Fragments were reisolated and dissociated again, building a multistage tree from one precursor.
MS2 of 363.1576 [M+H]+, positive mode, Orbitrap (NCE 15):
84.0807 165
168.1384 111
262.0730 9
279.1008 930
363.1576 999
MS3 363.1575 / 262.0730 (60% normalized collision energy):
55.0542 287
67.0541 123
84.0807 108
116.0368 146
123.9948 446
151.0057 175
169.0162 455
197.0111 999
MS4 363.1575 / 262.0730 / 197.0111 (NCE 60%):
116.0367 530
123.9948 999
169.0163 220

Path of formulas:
C18H24ClN4O2+, minus C5H11NO gives C13H13ClN3O+
Question: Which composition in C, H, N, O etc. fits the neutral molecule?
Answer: C18H23ClN4O2
Question: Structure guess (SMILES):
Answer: c1(C(=O)NC2CCN(C(=O)CC(C)C)CC2)cc2cc(Cl)ccn2n1
